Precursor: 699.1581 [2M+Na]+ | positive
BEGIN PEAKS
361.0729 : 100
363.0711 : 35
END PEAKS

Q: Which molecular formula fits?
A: C16H16ClFN2O3
Q: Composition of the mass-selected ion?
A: C32H32Cl2F2N4NaO6+
Q: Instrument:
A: Bruker timsTOF Pro 2
Q: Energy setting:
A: stepped 20/40/60 eV
Q: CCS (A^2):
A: 242.2
